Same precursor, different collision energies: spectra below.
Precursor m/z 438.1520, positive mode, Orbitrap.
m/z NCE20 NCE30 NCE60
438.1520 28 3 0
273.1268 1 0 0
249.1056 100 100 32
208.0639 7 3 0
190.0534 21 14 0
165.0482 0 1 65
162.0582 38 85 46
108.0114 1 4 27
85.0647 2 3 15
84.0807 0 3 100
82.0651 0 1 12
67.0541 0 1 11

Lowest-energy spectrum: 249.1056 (C13H17N2OS+) on top. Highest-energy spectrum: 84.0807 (C5H10N+) on top.
- Give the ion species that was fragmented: [M+H]+
- Assign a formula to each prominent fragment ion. 249.1056 C13H17N2OS+, 190.0534 C7H12NO3S+, 165.0482 C8H9N2S+, 162.0582 C6H12NO2S+, 108.0114 C2H6NO2S+, 85.0647 C5H9O+, 84.0807 C5H10N+, 82.0651 C5H8N+
- Molecular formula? C20H27N3O4S2
- SMILES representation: Cc1cccc2sc(N(CC3CCCO3)C(=O)C3CCN(S(C)(=O)=O)CC3)nc12
